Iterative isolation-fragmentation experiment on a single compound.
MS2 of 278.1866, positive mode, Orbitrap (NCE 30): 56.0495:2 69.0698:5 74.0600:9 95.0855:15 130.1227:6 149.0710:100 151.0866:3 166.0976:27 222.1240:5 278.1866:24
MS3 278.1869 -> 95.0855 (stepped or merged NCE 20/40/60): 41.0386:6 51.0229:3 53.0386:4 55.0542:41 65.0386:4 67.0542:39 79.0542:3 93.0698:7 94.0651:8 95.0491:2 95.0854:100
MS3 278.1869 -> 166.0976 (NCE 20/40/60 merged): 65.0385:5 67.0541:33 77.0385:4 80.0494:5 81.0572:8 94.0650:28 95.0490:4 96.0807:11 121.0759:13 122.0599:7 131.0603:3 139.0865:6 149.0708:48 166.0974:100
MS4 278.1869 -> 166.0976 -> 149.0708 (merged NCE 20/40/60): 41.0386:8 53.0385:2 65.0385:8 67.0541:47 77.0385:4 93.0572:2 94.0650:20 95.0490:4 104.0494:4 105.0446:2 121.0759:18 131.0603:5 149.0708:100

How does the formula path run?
C15H24N3O2+ -(C8H13N3O2)-> C7H11+
C15H24N3O2+ -(C7H12O)-> C8H12N3O+ -(H3N)-> C8H9N2O+
{"adduct": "[M+H]+", "formula": "C15H23N3O2", "smiles": "CC(C)c1ncncc1C(=O)NC1CCOC(C)(C)C1"}
